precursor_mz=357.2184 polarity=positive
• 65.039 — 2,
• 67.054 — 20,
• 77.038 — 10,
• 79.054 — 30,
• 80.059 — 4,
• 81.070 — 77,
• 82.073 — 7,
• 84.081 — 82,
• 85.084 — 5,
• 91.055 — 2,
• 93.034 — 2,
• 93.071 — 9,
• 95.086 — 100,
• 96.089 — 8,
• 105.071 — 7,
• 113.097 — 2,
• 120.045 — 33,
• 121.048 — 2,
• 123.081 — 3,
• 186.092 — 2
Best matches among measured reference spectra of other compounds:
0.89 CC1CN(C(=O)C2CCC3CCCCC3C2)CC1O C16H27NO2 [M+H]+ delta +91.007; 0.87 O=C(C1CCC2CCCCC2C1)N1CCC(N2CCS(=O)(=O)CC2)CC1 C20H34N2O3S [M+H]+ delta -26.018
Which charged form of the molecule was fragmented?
[M+H]+
Based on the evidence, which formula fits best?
C21H28N2O3
Fragmentation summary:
95.086 C7H11+, 84.081 C5H10N+, 81.070 C6H9+
How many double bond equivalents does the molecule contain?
9
What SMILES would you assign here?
COC1CCCC(CC(=O)N2CCCCC2c2nc3ccccc3o2)C1
Which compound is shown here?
1-[2-(1,3-benzoxazol-2-yl)piperidin-1-yl]-2-(3-methoxycyclohexyl)ethan-1-one
MS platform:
Bruker timsTOF Pro 2
Collision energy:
60 eV
CCS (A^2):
189.5
